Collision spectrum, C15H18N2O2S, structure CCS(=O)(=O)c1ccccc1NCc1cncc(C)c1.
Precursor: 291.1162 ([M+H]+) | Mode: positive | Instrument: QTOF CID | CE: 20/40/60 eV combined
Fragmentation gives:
Strong (30-100%): 106.066 [C7H8N+]; 198.115 [C13H14N2+]; 291.116 [C15H19N2O2S+]
Medium (5-30%): 77.039 [C6H5+]; 79.055 [C6H7+]; 197.108 [C13H13N2+]
Weak (0-5%): 92.050 [C6H6N+]; 182.090
Ion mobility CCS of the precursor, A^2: 165.1
